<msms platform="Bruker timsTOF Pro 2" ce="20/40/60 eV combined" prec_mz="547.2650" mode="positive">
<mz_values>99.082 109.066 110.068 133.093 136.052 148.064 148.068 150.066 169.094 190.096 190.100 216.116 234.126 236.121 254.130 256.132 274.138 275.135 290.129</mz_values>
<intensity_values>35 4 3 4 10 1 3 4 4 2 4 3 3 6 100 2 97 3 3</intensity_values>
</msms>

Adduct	[2M+H]+
Formula	C12H17F2N3O2
Rdbe	5
Smiles	Cc1[nH]nc(C(F)F)c1NC(=O)C1OC(C)CC1C
Name	N-[3-(difluoromethyl)-5-methyl-1H-pyrazol-4-yl]-3,5-dimethyloxolane-2-carboxamide
